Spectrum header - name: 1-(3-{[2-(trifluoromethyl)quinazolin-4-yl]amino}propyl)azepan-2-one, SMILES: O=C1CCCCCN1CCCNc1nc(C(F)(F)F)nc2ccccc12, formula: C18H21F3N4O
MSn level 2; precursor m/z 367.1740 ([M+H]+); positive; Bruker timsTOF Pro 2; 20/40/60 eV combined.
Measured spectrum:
367.1752 100 C18H22F3N4O+
154.1235 88 C9H16NO+
98.0968 57 C6H12N+
126.0920 42 C7H12NO+
254.0902 2 C12H11F3N3+
CCS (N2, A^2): 184.0
